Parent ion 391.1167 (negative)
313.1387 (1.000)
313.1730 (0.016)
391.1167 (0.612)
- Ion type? [M-H]-
- Elemental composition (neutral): C14H19F3N6O2S
- Determine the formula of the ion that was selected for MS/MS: C14H18F3N6O2S-
- Canonical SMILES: Cc1c(NCC2CCCN2S(C)(=O)=O)nn2c(C(F)(F)F)nnc2c1C
- Instrument: Orbitrap ID-X
- Which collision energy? NCE 20
